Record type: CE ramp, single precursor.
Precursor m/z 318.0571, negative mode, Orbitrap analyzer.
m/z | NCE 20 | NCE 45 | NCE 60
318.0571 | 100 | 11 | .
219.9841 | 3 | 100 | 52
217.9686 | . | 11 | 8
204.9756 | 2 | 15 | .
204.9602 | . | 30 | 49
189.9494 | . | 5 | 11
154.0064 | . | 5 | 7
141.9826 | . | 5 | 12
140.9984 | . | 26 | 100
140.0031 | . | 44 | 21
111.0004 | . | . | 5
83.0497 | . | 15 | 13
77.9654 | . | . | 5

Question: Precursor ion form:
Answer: [M-H]-
Question: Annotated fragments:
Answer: 219.9841 C7H7ClNO3S-; 217.9686 C7H5ClNO3S-; 189.9494 C6H3ClO3S-; 83.0497 C5H7O-
Question: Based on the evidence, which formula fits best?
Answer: C13H18ClNO4S
Question: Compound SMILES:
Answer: COc1ccc(S(=O)(=O)NCCC(O)C2CC2)cc1Cl
